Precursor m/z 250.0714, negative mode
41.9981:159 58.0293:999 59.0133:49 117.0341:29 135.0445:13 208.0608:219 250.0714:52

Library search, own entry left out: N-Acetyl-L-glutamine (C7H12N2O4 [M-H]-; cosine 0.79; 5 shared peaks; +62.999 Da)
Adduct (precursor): [M-H]-
Formula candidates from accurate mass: C7H14ClN5O3 (+0.6 ppm), C13H14FNOS (+2.6 ppm), C12H13NO5 (-2.8 ppm), C8H9F4N5 (-2.9 ppm); 6 CHNOPSFCl formulas within 5 ppm
Candidate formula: C12H13NO5
Note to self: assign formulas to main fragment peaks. 208.0608 C10H10NO4-; 59.0133 C2H3O2-; 58.0293 C2H4NO-; 41.9981 CNO-
Is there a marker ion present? 59.0133 = acetate or sugar cross-ring ion, 41.9981 = cyanate
Molecular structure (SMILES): CC(=O)NC(CC(=O)O)c1ccc2c(c1)OCO2
Instrument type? Orbitrap ID-X
Which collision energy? NCE 30%
